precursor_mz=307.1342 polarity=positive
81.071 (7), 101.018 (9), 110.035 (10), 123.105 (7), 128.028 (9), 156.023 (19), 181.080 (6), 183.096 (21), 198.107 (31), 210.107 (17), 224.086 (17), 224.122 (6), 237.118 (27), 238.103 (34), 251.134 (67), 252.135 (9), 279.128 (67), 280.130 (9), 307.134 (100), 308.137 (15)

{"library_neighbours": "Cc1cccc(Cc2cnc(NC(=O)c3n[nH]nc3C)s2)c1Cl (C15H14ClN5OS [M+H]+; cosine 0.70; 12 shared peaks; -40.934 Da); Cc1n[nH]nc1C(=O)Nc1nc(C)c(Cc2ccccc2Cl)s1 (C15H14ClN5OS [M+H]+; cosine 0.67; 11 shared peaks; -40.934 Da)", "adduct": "[M+H]+", "formula": "C13H18N6OS", "fragments": "198.107 C9H16N3S+, 183.096 C9H15N2S+, 156.023 C5H6N3OS+", "rdbe": "8", "name": "N-[5-(cyclohexylmethyl)-1,3,4-thiadiazol-2-yl]-5-methyl-2H-1,2,3-triazole-4-carboxamide", "smiles": "Cc1n[nH]nc1C(=O)Nc1nnc(CC2CCCCC2)s1", "instrument": "Bruker timsTOF Pro 2", "collision_energy": "stepped 20/40/60 eV", "ccs": "177.7"}
